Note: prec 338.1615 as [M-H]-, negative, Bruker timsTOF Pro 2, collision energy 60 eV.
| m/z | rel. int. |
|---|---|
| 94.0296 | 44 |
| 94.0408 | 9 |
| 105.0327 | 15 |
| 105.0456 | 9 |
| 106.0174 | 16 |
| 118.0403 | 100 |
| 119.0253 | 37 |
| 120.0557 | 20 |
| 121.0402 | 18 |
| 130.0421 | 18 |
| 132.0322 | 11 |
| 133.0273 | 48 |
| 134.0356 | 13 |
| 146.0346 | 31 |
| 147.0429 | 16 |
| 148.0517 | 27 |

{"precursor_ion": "C18H20N5O2-", "fragments": "148.0517 C7H6N3O-, 146.0346 C7H4N3O-, 120.0557 C6H6N3-, 119.0253 C6H3N2O-, 118.0403 C6H4N3-", "formula": "C18H21N5O2", "groups": "amide; pyridine; imidazole", "smiles": "Cn1cnc2[nH]c(=O)cc(C(=O)NCc3cnccc3C(C)(C)C)c21"}
